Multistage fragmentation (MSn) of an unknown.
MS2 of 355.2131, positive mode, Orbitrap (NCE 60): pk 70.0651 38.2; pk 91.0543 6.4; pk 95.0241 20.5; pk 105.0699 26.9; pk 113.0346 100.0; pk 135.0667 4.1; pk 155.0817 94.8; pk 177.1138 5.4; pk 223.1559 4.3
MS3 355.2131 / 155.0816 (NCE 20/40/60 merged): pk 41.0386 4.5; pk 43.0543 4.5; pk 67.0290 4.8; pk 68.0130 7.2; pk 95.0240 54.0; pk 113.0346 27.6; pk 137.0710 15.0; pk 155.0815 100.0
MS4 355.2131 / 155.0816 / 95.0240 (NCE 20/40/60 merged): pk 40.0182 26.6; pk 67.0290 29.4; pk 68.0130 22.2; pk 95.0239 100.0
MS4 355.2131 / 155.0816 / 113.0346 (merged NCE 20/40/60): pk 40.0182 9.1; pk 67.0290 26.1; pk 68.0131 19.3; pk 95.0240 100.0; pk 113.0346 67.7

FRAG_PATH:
C20H27N4O2+, minus C13H16N2 gives C7H11N2O2+, minus C3H8O gives C4H3N2O+
C20H27N4O2+, minus C13H16N2 gives C7H11N2O2+, minus C3H6 gives C4H5N2O2+
{"adduct": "[M+H]+", "formula": "C20H26N4O2", "smiles": "C(CC(=O)N1CCC(NC(=O)c2cn(C(C)C)cn2)C1)c1ccccc1"}
